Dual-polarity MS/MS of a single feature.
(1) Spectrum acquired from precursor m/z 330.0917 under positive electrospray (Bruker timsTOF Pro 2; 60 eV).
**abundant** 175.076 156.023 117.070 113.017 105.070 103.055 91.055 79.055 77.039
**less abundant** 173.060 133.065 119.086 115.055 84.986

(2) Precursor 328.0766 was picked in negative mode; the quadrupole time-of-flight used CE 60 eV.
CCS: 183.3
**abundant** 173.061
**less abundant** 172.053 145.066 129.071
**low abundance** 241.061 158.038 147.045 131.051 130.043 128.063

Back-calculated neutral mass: 329.0844 from 330.0917 as [M+H]+, 329.0839 from 328.0766 as [M-H]-.
{"formula": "C16H15N3O3S", "fragments": "from the [M+H]+ precursor, 175.076 C11H11O2+, 156.023 C5H6N3OS+, 117.070 C9H9+, 113.017 C4H5N2S+, 77.039 C6H5+", "name": "N-(5-ethyl-1,3,4-thiadiazol-2-yl)-5,7-dimethyl-4-oxo-4H-chromene-2-carboxamide", "smiles": "CCc1nnc(NC(=O)c2cc(=O)c3c(C)cc(C)cc3o2)s1"}
